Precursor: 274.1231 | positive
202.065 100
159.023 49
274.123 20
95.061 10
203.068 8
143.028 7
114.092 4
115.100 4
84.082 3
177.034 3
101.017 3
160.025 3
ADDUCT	[M+H]+
CANDIDATE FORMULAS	C11H19N3O3S (+4.1 ppm), C14H15F4N (+6.4 ppm), C12H12FN7 (+7.3 ppm); 24 CHNOPSFCl formulas within 10 ppm
FORMULA	C11H19N3O3S
PRECURSOR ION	C11H20N3O3S+
FRAGMENTS	202.065 C7H12N3O2S+; 159.023 C5H7N2O2S+; 143.028 C5H7N2OS+; 114.092 C6H12NO+; 95.061 C5H7N2+
SMILES	C1(C)(C)COCCN1S(=O)(=O)c1cn(C)c(C)n1
INSTRUMENT	Bruker timsTOF Pro 2
COLLISION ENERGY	20/40/60 eV combined
